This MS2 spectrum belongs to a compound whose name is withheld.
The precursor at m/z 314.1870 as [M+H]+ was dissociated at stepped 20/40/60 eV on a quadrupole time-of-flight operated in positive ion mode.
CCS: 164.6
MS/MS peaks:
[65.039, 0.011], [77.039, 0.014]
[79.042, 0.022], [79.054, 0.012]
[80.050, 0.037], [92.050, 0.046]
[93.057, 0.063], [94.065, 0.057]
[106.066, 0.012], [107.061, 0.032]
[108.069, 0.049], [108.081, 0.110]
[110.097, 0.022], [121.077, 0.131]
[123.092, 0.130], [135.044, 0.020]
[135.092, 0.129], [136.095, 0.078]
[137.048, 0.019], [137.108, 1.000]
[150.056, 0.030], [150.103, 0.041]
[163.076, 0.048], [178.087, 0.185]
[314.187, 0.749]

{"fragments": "178.087 C10H12NO2+, 137.108 C8H13N2+, 135.092 C8H11N2+, 123.092 C7H11N2+, 121.077 C7H9N2+", "formula": "C18H23N3O2", "rdbe": "9", "groups": "secondary amine; benzene ring; pyridine", "smiles": "CN(C)c1ccc(CNCc2cccc3c2OCCCO3)cn1"}
